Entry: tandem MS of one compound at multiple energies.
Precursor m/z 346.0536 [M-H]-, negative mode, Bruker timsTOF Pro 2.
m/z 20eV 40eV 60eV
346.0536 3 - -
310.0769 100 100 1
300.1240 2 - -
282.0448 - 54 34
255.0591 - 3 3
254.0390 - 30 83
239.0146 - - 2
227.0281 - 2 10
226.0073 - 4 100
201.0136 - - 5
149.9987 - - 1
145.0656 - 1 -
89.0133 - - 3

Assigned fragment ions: 310.0769 C15H12N5OS-; 282.0448 C13H8N5OS-; 227.0281 C12H7N2OS-
Molecular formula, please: C15H14ClN5OS
Candidate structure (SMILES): n1(C)ncc(C=C(Cl)c2nc3sc4c(c3c(=O)[nH]2)CCCC4)n1
